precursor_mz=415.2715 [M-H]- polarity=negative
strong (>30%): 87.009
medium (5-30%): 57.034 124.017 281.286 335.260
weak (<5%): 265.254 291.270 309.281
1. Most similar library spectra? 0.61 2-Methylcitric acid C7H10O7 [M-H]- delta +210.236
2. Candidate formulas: C20H40ClF3N2O (+1.6 ppm), C17H37N8O2P (+2.6 ppm), C18H36F4N4O2 (+3.2 ppm), C22H40O7 (+3.3 ppm); 20 CHNOPSFCl formulas within 5 ppm
3. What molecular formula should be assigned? C22H40O7
4. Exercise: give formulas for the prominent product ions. 335.260 C21H35O3-, 281.286 C19H37O-, 124.017 C6H4O3-, 87.009 C3H3O3-, 57.034 C3H5O-
5. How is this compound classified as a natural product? Fatty acids > Fatty Acids and Conjugates
6. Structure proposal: C(CCCCCCCCCC)CCCCCC(C(=O)O)C(O)(CC(=O)O)C(=O)O
7. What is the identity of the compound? Agaric acid
8. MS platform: Orbitrap ID-X
9. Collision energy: 60% (normalized)
